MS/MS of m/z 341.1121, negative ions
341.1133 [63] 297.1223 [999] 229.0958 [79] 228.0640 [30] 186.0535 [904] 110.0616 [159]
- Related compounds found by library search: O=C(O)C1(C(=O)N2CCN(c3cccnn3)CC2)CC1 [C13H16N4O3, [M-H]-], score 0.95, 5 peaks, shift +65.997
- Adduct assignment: [M-H]-
- Which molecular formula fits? C16H17F3N2O3
- What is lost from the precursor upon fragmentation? CO2 (carbon dioxide) to 297.1223
- SMILES: O=C(O)C1(C(=O)N2CCN(c3ccc(C(F)(F)F)cc3)CC2)CC1
- Instrument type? Bruker timsTOF Pro 2
- Collision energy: 20 eV
- CCS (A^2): 181.4
